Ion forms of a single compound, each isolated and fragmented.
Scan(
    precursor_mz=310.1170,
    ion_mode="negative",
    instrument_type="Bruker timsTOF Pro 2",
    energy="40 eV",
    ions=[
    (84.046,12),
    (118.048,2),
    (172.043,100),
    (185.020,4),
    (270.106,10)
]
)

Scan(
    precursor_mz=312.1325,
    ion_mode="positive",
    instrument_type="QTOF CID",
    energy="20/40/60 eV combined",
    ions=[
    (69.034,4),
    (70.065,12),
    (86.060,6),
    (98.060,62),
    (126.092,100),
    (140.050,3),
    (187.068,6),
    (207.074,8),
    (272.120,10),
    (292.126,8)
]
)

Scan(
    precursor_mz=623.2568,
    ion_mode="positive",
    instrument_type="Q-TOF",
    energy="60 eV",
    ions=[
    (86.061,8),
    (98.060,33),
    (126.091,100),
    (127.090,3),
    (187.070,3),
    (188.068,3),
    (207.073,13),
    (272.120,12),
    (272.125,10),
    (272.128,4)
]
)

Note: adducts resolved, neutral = 311.1243 from 310.1170 as [M-H]-, 311.1252 from 312.1325 as [M+H]+, 311.1248 from 623.2568 as [2M+H]+.
FORMULA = C15H16F3N3O
FRAGMENTS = from the [2M+H]+ precursor, 207.073 C11H9F2N2+, 188.068 C9H9F3N+, 126.091 C7H12NO+, 98.060 C5H8NO+, 86.061 C4H8NO+
SMILES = C(#N)c1ccc(C(F)(F)F)c(NCCCN2CCCC2=O)c1
NAME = 3-{[3-(2-oxopyrrolidin-1-yl)propyl]amino}-4-(trifluoromethyl)benzonitrile
